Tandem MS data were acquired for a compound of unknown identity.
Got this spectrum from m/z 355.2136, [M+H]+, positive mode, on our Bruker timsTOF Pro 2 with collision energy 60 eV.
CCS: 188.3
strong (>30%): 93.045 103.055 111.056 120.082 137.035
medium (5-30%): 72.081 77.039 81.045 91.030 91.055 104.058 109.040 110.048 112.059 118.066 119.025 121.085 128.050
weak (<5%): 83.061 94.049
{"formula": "C20H26N4O2", "smiles": "CCOc1ncccc1NC(=O)NCC(c1ccccc1)N1CCCC1"}
